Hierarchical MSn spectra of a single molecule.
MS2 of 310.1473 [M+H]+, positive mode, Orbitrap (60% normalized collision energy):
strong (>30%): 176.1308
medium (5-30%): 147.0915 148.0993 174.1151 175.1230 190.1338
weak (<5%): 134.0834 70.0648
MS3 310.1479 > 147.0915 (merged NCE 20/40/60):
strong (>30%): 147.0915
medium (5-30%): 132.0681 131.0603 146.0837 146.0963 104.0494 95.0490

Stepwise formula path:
C14H18F2N5O+ -(C5H7F2N3O)-> C9H11N2+
{"formula": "C14H17F2N5O", "smiles": "Cc1cc(CNc2nnc(C(F)F)o2)cc(N2CCCC2)n1"}
